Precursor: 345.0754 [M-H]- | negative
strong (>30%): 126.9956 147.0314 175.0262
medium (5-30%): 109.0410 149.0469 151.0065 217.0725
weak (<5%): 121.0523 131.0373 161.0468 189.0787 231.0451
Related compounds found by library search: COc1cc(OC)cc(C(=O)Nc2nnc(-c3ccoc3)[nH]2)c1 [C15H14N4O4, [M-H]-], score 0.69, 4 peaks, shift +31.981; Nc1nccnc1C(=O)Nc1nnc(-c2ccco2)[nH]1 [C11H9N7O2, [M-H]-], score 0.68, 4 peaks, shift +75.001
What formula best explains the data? C16H15ClN4O3
Interpreted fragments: 175.0262 C7H3N4O2-, 147.0314 C6H3N4O-, 126.9956 C6H4ClO-
Annotated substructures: amide, benzene ring, furan, aryl chloride
SMILES: CC(C)(Oc1ccc(Cl)cc1)C(=O)Nc1nnc(-c2ccoc2)[nH]1
Chemical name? 2-(4-chlorophenoxy)-N-[5-(furan-3-yl)-4H-1,2,4-triazol-3-yl]-2-methylpropanamide
MS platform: Bruker timsTOF Pro 2
Collision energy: 60 eV
Collision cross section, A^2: 185.3
